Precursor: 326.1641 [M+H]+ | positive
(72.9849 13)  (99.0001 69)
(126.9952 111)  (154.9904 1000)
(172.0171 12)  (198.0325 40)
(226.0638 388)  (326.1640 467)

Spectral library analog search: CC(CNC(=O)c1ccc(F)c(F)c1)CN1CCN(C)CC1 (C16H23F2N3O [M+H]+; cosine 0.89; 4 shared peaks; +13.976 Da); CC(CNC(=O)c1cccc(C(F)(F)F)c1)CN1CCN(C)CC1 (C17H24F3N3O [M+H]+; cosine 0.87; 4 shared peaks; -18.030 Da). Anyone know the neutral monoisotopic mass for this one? 325.1557. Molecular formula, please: C16H24ClN3O2. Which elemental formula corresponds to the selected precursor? C16H25ClN3O2+. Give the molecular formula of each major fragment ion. 226.0638 C11H13ClNO2+; 198.0325 C9H9ClNO2+; 154.9904 C7H4ClO2+; 126.9952 C6H4ClO+; 99.0001 C5H4Cl+. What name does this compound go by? 2-chloro-5-hydroxy-N-[4-(4-methylpiperazin-1-yl)butan-2-yl]benzamide. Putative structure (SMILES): CC(CCN1CCN(C)CC1)NC(=O)c1cc(O)ccc1Cl. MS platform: Bruker timsTOF Pro 2. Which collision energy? stepped 20/40/60 eV. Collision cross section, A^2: 177.0.
